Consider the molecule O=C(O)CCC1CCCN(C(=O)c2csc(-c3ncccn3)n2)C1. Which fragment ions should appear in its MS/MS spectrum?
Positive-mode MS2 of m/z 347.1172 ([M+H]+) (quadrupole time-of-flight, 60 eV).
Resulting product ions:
162.0129, 999; 190.0056, 556; 123.0004, 289
